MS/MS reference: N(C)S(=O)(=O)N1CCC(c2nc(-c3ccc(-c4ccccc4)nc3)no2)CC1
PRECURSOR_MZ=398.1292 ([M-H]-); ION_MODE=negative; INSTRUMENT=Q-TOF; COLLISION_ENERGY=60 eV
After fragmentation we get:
mz_array = { 78.973, 79.958, 93.997, 109.008, 109.992, 194.073, 248.082, 261.091 };
intensity_array = { 37, 32, 100, 68, 34, 70, 40, 47 };
ion = ["HNO2S-", "O3S-", "CH4NO2S-", "CH5N2O2S-", "", "C12H8N3-", "", ""]
